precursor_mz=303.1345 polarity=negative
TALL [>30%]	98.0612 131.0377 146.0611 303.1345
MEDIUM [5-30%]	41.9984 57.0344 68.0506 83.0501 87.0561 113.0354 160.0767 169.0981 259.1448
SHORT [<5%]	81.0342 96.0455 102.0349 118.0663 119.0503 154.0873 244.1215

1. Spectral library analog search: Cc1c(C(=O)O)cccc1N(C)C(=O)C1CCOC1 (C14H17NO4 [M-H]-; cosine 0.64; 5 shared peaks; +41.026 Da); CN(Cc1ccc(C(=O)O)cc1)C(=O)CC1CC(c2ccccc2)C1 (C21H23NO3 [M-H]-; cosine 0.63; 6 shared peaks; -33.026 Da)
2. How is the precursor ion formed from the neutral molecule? [M-H]-
3. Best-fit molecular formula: C16H20N2O4
4. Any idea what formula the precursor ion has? C16H19N2O4-
5. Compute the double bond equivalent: 8
6. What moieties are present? carboxylic acid, amide, lactam, benzene ring
7. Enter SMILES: O=C(O)c1ccc(CN(C)C(=O)CN2CCCCC2=O)cc1
8. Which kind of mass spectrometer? Orbitrap ID-X, MSn scans merged into one pseudo-MS2
9. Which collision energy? stepped or merged NCE 20/30/40/60
